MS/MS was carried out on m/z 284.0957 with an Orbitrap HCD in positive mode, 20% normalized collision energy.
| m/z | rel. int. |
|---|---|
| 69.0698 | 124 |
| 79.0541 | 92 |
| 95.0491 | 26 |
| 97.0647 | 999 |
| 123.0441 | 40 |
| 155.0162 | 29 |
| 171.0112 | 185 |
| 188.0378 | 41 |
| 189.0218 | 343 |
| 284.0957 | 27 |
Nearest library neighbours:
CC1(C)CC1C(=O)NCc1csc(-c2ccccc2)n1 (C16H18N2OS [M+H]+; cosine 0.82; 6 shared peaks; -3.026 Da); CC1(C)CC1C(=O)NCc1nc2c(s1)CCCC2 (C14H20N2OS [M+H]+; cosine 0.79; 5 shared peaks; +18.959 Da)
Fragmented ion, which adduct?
[M+H]+
Elemental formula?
C13H17NO4S
Q: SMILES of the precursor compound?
COc1ccccc1S(=O)(=O)NC(=O)C1CC1(C)C
